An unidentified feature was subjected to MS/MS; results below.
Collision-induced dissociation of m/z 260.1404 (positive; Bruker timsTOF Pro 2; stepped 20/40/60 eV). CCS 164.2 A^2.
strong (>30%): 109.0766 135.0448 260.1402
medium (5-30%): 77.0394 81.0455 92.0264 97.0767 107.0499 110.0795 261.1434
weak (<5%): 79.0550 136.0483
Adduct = [M+H]+
Formula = C14H17N3O2
Groups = amide; methoxy; benzene ring; imidazole
Smiles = CCn1ccnc1CNC(=O)c1cccc(OC)c1
